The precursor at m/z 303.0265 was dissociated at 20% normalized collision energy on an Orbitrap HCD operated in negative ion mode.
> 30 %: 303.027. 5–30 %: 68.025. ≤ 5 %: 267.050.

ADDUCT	[M-H]-
CANDIDATE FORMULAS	C11H8ClF3N4O (-0.3 ppm), C9H4F4N6O2 (+1.9 ppm), C15H13O3PS (+4.8 ppm), C14H6F6O (+4.9 ppm); 39 CHNOPSFCl formulas within 5 ppm
FORMULA	C11H8ClF3N4O
SMILES	O=C(CCl)Nc1cc(C(F)(F)F)ccc1-n1cncn1
